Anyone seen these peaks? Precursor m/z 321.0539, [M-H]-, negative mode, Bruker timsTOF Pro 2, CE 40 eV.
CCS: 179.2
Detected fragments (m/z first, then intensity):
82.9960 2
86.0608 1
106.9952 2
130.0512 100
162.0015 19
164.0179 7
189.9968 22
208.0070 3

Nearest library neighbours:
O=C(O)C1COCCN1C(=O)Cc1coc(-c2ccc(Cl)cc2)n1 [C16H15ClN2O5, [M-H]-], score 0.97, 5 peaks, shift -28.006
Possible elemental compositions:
C8H17Cl2FN4O4 (+0.3 ppm), C14H14N2O5S (-3.6 ppm), C9H20ClFN2O3S2 (+7.4 ppm); 95 CHNOPSFCl formulas within 10 ppm
Formula:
C14H14N2O5S
What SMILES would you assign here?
O=C(O)C1COCCN1C(=O)Cc1coc(-c2cccs2)n1
